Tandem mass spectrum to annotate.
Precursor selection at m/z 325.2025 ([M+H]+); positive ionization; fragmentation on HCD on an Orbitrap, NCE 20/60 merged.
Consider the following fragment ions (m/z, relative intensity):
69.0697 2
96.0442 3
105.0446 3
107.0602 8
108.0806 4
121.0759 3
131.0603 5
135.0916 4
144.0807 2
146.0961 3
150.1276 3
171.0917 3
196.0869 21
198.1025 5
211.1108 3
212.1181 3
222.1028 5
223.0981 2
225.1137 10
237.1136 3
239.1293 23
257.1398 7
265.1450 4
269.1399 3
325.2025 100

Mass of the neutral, [M+H]+ basis: 325.2025 - 1.0073 = 324.1952 Da
Accurate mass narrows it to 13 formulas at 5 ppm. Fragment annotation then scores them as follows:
C19H24N4O +0.7 ppm, 100%
C15H29FO6 +1.3 ppm, 40%
C16H33FOS2 -1.4 ppm, 42%
C9H22F2N10O +1.9 ppm, 34%
C11H28N6O3S +2.7 ppm, 40%
The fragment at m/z 196.0869 argues against C16H33FOS2, since only C19H24N4O gives a fit, namely C12H10N3+.
Going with C19H24N4O here - most fragments fit it, +0.7 ppm off, RDBE 10.
Proposed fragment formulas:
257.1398 C14H17N4O+, loss of C5H8
239.1293 C14H15N4+, loss of C5H10O
225.1137 C13H13N4+, loss of C6H12O
222.1028 C14H12N3+, loss of C5H13NO
196.0869 C12H10N3+, loss of C7H15NO
Substructures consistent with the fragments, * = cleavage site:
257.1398 *OCCN(*)c1nc(-c2ccccn2)nc2c1CCC2
196.0869 *c1nc(-c2ccccn2)nc2c1CCC2
Output: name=2-(propan-2-yl)-4-[2-(pyridin-2-yl)-5H,6H,7H-cyclopenta[d]pyrimidin-4-yl]morpholine; formula=C19H24N4O; smiles=c1ccc(-c2nc3c(c(N4CCOC(C(C)C)C4)n2)CCC3)nc1
